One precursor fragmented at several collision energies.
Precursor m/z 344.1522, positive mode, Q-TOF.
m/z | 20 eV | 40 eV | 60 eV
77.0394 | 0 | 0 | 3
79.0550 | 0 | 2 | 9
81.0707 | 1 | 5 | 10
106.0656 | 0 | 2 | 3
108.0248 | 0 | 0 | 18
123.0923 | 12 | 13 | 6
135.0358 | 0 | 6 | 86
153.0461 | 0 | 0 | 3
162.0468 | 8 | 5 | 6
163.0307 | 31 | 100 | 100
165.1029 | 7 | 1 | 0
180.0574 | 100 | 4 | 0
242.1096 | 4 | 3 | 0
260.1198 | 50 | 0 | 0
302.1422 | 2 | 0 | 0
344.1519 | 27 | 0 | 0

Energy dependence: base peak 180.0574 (C8H7FN3O+) at low CE -> 163.0307 (C8H4FN2O+) at high CE.
{"adduct": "[M+H]+", "fragments": "260.1198 C14H15FN3O+, 180.0574 C8H7FN3O+, 163.0307 C8H4FN2O+, 135.0358 C7H4FN2+", "formula": "C17H18FN5O2", "smiles": "Cc1nc(C2(NC(=O)c3cc(F)cc4[nH]cnc34)CCCCC2)no1", "name": "6-fluoro-N-[1-(5-methyl-1,2,4-oxadiazol-3-yl)cyclohexyl]-1H-1,3-benzodiazole-4-carboxamide"}
